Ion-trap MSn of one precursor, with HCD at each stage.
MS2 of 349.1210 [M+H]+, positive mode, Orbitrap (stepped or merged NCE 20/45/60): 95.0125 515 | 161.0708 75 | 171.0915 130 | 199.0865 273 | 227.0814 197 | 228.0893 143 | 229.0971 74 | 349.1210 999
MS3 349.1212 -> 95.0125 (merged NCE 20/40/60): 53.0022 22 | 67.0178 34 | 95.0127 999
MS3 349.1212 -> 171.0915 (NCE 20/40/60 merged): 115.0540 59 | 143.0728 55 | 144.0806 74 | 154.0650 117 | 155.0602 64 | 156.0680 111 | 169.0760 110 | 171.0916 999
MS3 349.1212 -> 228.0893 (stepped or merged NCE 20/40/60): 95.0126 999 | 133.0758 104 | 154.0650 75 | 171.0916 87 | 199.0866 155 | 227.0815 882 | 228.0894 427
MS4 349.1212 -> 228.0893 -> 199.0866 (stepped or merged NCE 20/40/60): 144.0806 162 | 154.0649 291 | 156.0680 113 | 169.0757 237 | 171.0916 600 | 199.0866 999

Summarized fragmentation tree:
C17H21N2O4S+ -(C12H18N2O2S)-> C5H3O2+
C17H21N2O4S+ -(C6H10O4S)-> C11H11N2+
C17H21N2O4S+ -(C4H9O2S)-> C13H12N2O2+ -(CHO)-> C12H11N2O+
{"formula": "C17H20N2O4S", "smiles": "CC(C)CS(=O)(=O)Nc1ccc2c(c1)N(C(=O)c1ccco1)CC2"}
